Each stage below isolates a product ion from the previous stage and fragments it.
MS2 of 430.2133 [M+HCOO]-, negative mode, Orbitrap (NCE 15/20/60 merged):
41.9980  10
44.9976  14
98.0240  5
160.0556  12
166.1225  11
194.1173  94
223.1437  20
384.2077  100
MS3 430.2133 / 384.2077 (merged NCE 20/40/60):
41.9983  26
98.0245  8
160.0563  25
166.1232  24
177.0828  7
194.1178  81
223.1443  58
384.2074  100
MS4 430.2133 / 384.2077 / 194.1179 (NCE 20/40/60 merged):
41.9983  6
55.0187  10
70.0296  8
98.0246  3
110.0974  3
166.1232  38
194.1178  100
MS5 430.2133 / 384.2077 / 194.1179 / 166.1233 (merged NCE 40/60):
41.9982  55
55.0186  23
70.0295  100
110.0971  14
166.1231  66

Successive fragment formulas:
C23H29FN3O4-, minus CH2O2 gives C22H27FN3O2-, minus C11H11FN2 gives C11H16NO2-, minus CO gives C10H16NO-
Q: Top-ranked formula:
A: C22H28FN3O2
Q: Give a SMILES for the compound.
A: O=C(NC1CCCCCC1)C1CC(=O)N(CCc2c[nH]c3ccc(F)cc23)C1
